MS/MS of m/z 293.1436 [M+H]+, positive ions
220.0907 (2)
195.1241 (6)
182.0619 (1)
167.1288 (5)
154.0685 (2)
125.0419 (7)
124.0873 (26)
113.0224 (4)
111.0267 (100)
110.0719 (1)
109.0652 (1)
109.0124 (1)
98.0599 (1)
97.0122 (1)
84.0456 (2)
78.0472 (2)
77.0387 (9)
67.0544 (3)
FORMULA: C14H20N4OS
FRAGMENTS: 195.1241 C9H15N4O+; 167.1288 C8H15N4+; 125.0419 C7H9S+; 124.0873 C6H10N3+; 111.0267 C6H7S+
SMILES: CCc1n[nH]c(C2CN(CCc3cccs3)CCO2)n1
INSTRUMENT: Bruker timsTOF Pro 2
COLLISION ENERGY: 40 eV
CCS: 162.8
